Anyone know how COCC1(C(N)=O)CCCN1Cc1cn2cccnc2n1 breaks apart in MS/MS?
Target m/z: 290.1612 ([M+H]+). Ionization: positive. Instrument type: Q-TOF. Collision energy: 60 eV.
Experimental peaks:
70.065 2 C4H8N+
78.034 9 C5H4N+
79.029 25
82.066 3 C5H8N+
98.060 23 C5H8NO+
105.045 8 C6H5N2+
106.040 100
114.092 7 C6H12NO+
120.056 2 C6H6N3+
132.056 95 C7H6N3+
134.070 2 C7H8N3+
CCS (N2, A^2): 164.7
